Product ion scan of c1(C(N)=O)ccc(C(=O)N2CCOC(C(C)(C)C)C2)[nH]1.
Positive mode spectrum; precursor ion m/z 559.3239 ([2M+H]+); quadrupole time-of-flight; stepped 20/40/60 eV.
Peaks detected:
weak: m/z 74.061 [C3H8NO+] 137.036 [C6H5N2O2+] 181.062 [C8H9N2O3+] 210.086 [C9H12N3O3+]
medium: m/z 120.009 [C6H2NO2+] 163.051 [C8H7N2O2+] 164.034 [C8H6NO3+] 193.061 [C9H9N2O3+]
strong: m/z 144.139 [C8H18NO+] 263.140 [C14H19N2O3+] 280.166 [C14H22N3O3+]
CCS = 239.4
